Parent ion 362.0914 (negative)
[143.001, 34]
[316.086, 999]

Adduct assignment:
[M+HCOO]-
Formula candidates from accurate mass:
C16H16ClN3O2 (+0.3 ppm), C11H21F2NO3S2 (+0.3 ppm), C8H18Cl2FN7O (-0.6 ppm), C14H12FN5O3 (+2.5 ppm), C12H14F3N5S (+3.1 ppm); 25 CHNOPSFCl formulas within 5 ppm
Formula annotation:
C16H16ClN3O2
Key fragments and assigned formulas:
316.086 C16H15ClN3O2-, 143.001 C5H4ClN2O-
Functional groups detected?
amide; lactam; benzene ring; aryl chloride
Can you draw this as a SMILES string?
O=C1CCC(NC(=O)c2cc(Cl)c[nH]2)C(c2ccccc2)N1
Putative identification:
rac-4-chloro-N-[(2R,3S)-6-oxo-2-phenylpiperidin-3-yl]-1H-pyrrole-2-carboxamide
Instrument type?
Orbitrap ID-X
Which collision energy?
NCE 15
